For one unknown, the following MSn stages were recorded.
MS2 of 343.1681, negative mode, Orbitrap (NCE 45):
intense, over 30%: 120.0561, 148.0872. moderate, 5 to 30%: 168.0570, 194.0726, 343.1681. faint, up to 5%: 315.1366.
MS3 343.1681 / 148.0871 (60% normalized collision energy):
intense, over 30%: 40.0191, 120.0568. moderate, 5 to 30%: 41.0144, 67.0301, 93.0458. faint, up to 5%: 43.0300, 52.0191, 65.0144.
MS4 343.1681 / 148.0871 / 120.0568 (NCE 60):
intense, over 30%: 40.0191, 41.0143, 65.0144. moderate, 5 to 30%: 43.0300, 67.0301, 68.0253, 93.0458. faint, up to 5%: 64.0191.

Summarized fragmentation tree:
C17H20FN6O-, minus C9H10FN3O gives C8H10N3-, minus C2H4 gives C6H6N3-
Ion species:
[M-H]-
Proposed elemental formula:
C17H21FN6O
Write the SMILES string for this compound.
Cc1nc(N2CCN(c3cc(C4CCC4)ncn3)CC2)[nH]c(=O)c1F
Name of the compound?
2-[4-(6-cyclobutylpyrimidin-4-yl)piperazin-1-yl]-5-fluoro-6-methyl-3,4-dihydropyrimidin-4-one
